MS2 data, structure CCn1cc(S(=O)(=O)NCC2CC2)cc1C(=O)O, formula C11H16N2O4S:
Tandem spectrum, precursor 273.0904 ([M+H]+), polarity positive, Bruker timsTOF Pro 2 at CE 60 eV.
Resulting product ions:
• 189.0832 → 5
• 133.1074 → 8
• 130.0285 → 5
• 124.0084 → 6
• 123.0071 → 11
• 118.0665 → 13
• 117.0574 → 12
• 108.0083 → 100
• 95.9905 → 20
• 93.9765 → 9
• 92.0501 → 22
• 92.0129 → 8
• 91.0523 → 5
• 80.0508 → 8
• 78.0337 → 6
